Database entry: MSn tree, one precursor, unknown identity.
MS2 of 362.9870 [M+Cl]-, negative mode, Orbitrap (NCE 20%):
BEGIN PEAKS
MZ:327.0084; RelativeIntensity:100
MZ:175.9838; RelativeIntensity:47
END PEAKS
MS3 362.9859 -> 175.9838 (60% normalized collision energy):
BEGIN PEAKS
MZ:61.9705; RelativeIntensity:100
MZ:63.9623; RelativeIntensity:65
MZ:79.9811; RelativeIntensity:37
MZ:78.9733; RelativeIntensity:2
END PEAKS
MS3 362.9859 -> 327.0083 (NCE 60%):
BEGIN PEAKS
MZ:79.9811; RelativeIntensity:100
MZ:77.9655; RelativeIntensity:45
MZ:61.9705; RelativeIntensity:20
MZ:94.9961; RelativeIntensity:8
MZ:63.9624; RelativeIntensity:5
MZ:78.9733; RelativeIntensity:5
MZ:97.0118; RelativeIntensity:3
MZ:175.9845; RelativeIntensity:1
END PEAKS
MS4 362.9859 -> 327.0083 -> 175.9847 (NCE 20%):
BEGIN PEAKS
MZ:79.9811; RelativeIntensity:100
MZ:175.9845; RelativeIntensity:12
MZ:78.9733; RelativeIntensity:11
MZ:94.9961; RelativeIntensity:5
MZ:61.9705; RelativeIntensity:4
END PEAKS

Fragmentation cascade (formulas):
C10H11ClF3N2O3S2- -(C5H5ClF3NO)-> C5H6NO2S2-
C10H11ClF3N2O3S2- -(ClH)-> C10H10F3N2O3S2- -(C5H4F3NO)-> C5H6NO2S2-
1. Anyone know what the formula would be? C10H11F3N2O3S2
2. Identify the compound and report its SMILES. NS(=O)(=O)c1ccc(CC(=O)NC2(C(F)(F)F)CC2)s1
